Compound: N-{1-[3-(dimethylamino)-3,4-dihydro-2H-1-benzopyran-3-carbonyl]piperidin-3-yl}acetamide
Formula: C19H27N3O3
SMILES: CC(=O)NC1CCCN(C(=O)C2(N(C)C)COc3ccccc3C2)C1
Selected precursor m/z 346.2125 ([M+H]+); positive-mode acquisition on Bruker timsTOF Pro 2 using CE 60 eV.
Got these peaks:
* 77.0386 -> 67,
* 91.0543 -> 42,
* 103.0546 -> 112,
* 105.0701 -> 196,
* 107.0493 -> 62,
* 131.0495 -> 1000,
* 132.0811 -> 45,
* 133.0647 -> 92,
* 135.0806 -> 41,
* 148.1124 -> 287,
* 158.0964 -> 56,
* 159.1043 -> 83,
* 160.0762 -> 390,
* 161.0837 -> 309,
* 174.0920 -> 145,
* 176.1075 -> 316
CCS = 179.7
